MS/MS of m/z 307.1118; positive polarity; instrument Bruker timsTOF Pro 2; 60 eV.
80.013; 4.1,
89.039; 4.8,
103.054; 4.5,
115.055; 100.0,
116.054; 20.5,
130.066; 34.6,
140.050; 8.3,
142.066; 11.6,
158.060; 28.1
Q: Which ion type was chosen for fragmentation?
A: [M+H]+
Q: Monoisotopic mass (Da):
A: 306.1038
Q: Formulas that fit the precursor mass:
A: C11H21ClF2O5 (-0.1 ppm), C15H18N2O3S (+2.3 ppm), C12H22ClF3OS (+4.3 ppm); 51 CHNOPSFCl formulas within 10 ppm
Q: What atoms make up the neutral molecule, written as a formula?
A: C15H18N2O3S
Q: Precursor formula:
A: C15H19N2O3S+
Q: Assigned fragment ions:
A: 142.066 C10H8N+; 140.050 C10H6N+
Q: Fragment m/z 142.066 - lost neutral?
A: C5H11NO3S
Q: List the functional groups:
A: amide, sulfonamide, benzene ring
Q: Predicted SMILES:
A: CCN(C)S(=O)(=O)c1ccc(NC(C)=O)c2ccccc12
